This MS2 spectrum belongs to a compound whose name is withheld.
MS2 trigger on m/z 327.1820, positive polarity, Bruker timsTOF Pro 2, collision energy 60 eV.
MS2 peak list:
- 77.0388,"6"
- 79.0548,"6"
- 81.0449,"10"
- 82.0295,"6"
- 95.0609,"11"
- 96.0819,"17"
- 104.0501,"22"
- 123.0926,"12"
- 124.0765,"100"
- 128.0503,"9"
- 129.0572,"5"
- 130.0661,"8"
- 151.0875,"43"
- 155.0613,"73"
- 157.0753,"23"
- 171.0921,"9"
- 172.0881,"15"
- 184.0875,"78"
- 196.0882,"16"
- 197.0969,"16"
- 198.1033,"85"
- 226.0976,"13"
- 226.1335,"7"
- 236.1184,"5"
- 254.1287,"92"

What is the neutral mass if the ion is [M+H]+? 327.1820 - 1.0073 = 326.1747 Da.
10 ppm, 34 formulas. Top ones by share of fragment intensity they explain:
C9H24FN8O2P +1.0 ppm, 74%
C18H22N4O2 +1.4 ppm, 100%
C16H27N2O3P -3.7 ppm, 85%
C11H19FN10O +6.1 ppm, 78%
C14H18N10 +9.6 ppm, 84%
In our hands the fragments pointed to C18H22N4O2: +1.4 ppm, RDBE 10.
Product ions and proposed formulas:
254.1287 C15H16N3O+, loss of C3H7NO
198.1033 C12H12N3+, loss of C6H11NO2
196.0882 C12H10N3+, loss of C6H13NO2
184.0875 C11H10N3+, loss of C7H13NO2
157.0753 C10H9N2+, loss of C8H14N2O2
155.0613 C10H7N2+, loss of C8H16N2O2
151.0875 C8H11N2O+, loss of C10H12N2O
124.0765 C7H10NO+, loss of C11H13N3O
96.0819 C6H10N+, loss of C12H13N3O2
Proposed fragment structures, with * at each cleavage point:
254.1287 *C1(O)CCCN(c2ccnc(-c3ccccc3)n2)C1
157.0753 *c1ccnc(-c2ccccc2)n1
155.0613 *c1ccnc(-c2ccccc2)n1
151.0875 *N1CCCC(*)(CC(=O)NC)C1
All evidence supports C18H22N4O2 with the connectivity c1(-c2nccc(N3CCCC(O)(CC(=O)NC)C3)n2)ccccc1.
